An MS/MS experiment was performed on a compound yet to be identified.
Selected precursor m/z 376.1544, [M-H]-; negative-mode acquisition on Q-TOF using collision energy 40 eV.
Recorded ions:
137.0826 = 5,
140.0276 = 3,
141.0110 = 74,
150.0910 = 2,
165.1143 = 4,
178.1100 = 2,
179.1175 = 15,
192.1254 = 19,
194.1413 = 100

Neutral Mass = 377.1619
Precursor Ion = C18H23ClN5O2-
Fragments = 194.1413 C9H16N5-; 192.1254 C9H14N5-; 141.0110 C7H6ClO-
Formula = C18H24ClN5O2
Rdbe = 9
Groups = amide, aniline nitrogen, benzene ring, piperidine, aryl chloride
Smiles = N(C)(C)c1n[nH]c(C2CCN(C(=O)COc3ccc(Cl)cc3C)CC2)n1
